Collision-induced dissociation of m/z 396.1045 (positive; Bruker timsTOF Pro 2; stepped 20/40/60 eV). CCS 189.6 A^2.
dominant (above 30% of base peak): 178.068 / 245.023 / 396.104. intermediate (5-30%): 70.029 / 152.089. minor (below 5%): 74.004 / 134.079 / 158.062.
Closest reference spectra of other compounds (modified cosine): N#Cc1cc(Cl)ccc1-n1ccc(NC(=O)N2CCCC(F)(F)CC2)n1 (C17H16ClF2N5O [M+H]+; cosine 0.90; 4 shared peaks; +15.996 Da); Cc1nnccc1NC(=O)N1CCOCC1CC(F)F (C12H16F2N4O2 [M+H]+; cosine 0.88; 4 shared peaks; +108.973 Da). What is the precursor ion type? [M+H]+. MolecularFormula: C17H16ClF2N5O2. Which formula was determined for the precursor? C17H17ClF2N5O2+. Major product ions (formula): 245.023 C11H6ClN4O+; 178.068 C7H10F2NO2+; 152.089 C6H12F2NO+; 134.079 C6H10F2N+; 70.029 C3H4NO+. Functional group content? nitrile, urea, benzene ring, morpholine, pyrazole, aryl chloride. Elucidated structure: CC1(C(F)F)CN(C(=O)Nc2ccn(-c3ccc(Cl)cc3C#N)n2)CCO1. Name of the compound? N-[1-(4-chloro-2-cyanophenyl)-1H-pyrazol-3-yl]-2-(difluoromethyl)-2-methylmorpholine-4-carboxamide.
